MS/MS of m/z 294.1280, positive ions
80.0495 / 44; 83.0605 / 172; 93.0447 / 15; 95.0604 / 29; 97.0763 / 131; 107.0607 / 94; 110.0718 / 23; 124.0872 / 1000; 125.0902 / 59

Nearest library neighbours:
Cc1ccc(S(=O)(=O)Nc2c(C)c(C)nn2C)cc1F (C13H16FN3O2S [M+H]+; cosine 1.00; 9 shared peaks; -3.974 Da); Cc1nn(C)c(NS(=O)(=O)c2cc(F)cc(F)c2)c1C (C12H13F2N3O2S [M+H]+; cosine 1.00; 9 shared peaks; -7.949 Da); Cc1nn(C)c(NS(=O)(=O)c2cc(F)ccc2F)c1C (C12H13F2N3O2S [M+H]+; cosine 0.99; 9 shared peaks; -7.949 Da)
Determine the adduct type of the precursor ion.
[M+H]+
What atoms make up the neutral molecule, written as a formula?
C14H19N3O2S
Best-matching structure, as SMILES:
Cc1ccc(C)c(S(=O)(=O)Nc2c(C)c(C)nn2C)c1
Which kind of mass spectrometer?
Bruker timsTOF Pro 2
Energy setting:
60 eV
Collision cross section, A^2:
165.5
